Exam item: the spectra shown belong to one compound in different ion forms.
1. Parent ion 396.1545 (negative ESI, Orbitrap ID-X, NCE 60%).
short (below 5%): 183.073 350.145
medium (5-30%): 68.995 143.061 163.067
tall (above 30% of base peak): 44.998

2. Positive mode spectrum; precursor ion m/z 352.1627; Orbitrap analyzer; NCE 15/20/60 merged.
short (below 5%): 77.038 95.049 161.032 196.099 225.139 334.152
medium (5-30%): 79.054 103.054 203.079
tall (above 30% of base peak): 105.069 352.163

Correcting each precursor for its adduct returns 351.1563 from 396.1545 as [M+HCOO]-; 351.1554 from 352.1627 as [M+H]+.
Formula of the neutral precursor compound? C18H20F3N3O. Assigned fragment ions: from the [M+HCOO]- precursor, 163.067 C9H8FN2-; 143.061 C9H7N2-; 68.995 CF3-. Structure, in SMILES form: c1ccccc1CCNC(=O)Cn1nc(C(F)(F)F)c2c1CCCC2. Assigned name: N-Phenethyl-2-(3-trifluoromethyl-4,5,6,7-tetrahydro-indazol-1-yl)-acetamide.
